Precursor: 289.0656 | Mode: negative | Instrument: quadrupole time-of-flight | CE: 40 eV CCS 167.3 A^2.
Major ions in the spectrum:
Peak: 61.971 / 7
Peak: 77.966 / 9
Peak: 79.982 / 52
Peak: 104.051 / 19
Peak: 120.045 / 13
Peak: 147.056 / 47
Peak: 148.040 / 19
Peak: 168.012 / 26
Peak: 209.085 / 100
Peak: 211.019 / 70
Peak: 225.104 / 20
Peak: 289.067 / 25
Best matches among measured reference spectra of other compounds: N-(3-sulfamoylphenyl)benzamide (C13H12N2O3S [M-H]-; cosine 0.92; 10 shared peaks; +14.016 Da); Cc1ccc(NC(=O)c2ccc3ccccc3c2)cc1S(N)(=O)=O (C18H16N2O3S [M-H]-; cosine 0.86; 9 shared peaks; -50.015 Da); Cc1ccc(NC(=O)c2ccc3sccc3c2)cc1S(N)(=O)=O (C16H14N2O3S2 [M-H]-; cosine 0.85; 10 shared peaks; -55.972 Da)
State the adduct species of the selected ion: [M-H]-
Candidate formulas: C14H14N2O3S (+1.3 ppm), C9H14F4N2O2S (+5.7 ppm), C8H16F2N2O5S (-6.6 ppm); 56 CHNOPSFCl formulas within 10 ppm
What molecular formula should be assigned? C14H14N2O3S
Main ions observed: 211.019 C8H7N2O3S-; 209.085 C14H11NO-; 168.012 C7H6NO2S-; 104.051 C7H6N-; 79.982 H2NO2S-
Q: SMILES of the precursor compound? Cc1ccc(NC(=O)c2ccccc2)cc1S(N)(=O)=O
